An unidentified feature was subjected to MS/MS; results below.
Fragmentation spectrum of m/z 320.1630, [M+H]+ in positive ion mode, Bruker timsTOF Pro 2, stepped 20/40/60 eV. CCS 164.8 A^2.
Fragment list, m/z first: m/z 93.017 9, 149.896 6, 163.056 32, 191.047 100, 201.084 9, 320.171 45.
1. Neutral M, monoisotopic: 319.1566
2. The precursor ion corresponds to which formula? C13H26N3O4S+
3. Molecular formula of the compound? C13H25N3O4S
4. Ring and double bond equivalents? 3
5. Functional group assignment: amide, sulfonamide, piperidine
6. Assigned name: N-(4-ethyloxan-4-yl)-1-sulfamoylpiperidine-4-carboxamide
7. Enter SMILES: CCC1(NC(=O)C2CCN(S(N)(=O)=O)CC2)CCOCC1
